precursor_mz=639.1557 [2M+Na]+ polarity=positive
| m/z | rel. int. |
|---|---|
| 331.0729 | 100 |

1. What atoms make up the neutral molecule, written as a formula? C14H16N2O4S
2. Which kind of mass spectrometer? Bruker timsTOF Pro 2
3. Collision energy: 20 eV
4. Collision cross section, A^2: 252.2
